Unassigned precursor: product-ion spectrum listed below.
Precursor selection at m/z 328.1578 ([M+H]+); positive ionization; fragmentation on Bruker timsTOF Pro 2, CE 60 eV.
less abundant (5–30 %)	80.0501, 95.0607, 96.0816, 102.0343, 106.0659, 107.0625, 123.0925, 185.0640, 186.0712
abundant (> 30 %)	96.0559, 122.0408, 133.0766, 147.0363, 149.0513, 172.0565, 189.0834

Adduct [M+H]+ -> M = 328.1578 - 1.0073 = 327.1505 Da
10 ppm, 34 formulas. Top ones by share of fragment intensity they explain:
C14H19F2N5O2 -0.5 ppm, 84%
C15H23FN3O2P -2.0 ppm, 84%
C17H18FN5O +3.0 ppm, 100%
C14H22FN5OS -7.3 ppm, 81%
C12H21N7O2S +8.5 ppm, 96%
Assigned: C17H18FN5O; ppm error +3.0; rings + double bonds 11.
So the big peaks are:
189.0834 C11H10FN2+, loss of C6H9N3O
185.0640 C12H8FN+, loss of C5H11N4O
172.0565 C11H7FN+, loss of C6H12N4O
149.0513 C8H6FN2+, loss of C9H13N3O
147.0363 C8H4FN2+, loss of C9H15N3O
122.0408 C7H5FN+, loss of C10H14N4O
102.0343 C7H4N+, loss of C10H15FN4O
96.0559 C4H6N3+, loss of C13H13FN2O
95.0607 C5H7N2+, loss of C12H12FN3O
For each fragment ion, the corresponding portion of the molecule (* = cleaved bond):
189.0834 *CCCN(C*)c1cccc(F)c1C#N
122.0408 *c1cccc(F)c1C#N
102.0343 *c1cccc(*)c1C#N
Structure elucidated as C(#N)c1c(F)cccc1N1CCCC(c2n[nH]cc2NC(C)=O)C1; its formula is C17H18FN5O.
